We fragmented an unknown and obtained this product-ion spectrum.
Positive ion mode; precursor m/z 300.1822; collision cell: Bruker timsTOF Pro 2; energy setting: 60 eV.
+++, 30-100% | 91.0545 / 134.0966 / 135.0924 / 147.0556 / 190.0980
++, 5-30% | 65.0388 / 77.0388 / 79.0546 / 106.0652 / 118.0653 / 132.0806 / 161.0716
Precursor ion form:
[M+H]+
Exact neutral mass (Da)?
299.1746
Looking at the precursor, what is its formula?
C16H22N5O+
Assigned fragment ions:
190.0980 C10H12N3O+, 147.0556 C8H7N2O+, 135.0924 C8H11N2+, 134.0966 C9H12N+, 91.0545 C7H7+
Label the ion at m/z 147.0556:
C8H7N2O+
Interpret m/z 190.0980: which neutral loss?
C6H10N2
What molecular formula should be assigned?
C16H21N5O
How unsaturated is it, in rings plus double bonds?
9
Substructures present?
amide, tertiary amine, pyridine, piperidine, pyrazole
Translate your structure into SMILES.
NC(=O)c1cc(C2CCCN(CCc3ccccn3)C2)n[nH]1
